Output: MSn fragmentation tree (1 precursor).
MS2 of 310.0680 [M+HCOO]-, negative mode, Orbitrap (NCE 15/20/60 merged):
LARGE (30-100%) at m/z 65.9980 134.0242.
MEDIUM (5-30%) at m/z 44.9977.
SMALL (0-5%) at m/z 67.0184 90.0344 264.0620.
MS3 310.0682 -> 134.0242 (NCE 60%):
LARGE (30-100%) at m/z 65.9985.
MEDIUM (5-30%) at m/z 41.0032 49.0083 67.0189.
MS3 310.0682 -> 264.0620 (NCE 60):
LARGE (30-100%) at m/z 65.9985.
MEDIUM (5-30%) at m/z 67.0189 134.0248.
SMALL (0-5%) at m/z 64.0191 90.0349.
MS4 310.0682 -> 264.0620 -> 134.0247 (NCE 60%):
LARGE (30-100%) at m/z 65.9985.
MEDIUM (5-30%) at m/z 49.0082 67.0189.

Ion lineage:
C12H12N3O7- -(C5H8N2O5)-> C7H4NO2-
C12H12N3O7- -(CH2O2)-> C11H10N3O5- -(C4H6N2O3)-> C7H4NO2-
Formula: C11H11N3O5
Smiles: NC(=O)C(O)CNC(=O)c1cc(-c2ccco2)on1
